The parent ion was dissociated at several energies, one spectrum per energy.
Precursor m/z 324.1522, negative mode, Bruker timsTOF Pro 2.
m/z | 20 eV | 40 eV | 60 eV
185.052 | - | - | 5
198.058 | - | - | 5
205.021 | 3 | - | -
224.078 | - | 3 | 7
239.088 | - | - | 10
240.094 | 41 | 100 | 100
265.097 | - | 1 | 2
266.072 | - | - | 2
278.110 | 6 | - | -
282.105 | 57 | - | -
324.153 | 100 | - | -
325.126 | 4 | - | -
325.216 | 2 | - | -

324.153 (C19H19FN3O-) is most intense at low collision energy but is overtaken by 240.094 (C14H11FN3-) at high collision energy.
Which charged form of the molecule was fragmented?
[M-H]-
Major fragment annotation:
282.105 C16H13FN3O-, 240.094 C14H11FN3-
What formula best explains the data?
C19H20FN3O
Structure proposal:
CC(=O)Nc1c(C)cccc1-c1nc2ccc(F)cc2n1C(C)C
